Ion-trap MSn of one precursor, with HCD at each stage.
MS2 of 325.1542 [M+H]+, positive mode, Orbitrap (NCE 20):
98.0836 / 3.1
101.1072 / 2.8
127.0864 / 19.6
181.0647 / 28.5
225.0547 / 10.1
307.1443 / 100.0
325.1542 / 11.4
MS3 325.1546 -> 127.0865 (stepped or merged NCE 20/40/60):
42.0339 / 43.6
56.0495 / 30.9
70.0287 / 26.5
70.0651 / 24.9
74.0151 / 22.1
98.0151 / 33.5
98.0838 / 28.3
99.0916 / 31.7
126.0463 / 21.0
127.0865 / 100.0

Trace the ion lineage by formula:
C19H21N2O3+ -(C13H10O2)-> C6H11N2O+
What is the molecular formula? C19H20N2O3. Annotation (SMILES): CN1CCN(C(=O)c2ccccc2-c2ccccc2C(=O)O)CC1.
